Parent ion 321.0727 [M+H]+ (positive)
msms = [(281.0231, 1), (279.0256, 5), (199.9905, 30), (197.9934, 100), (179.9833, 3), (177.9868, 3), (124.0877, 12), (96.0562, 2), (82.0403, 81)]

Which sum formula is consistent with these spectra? C12H12ClF3N4O
Which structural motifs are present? pyridine; trifluoromethyl; aryl chloride
Compound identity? 3-chloro-1-{[1-(propan-2-yl)-1H-1,2,4-triazol-5-yl]methyl}-5-(trifluoromethyl)-1,2-dihydropyridin-2-one
What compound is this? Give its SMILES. CC(C)n1ncnc1Cn1cc(C(F)(F)F)cc(Cl)c1=O
Instrument: Bruker timsTOF Pro 2
CE: 40 eV
Collision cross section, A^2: 166.3
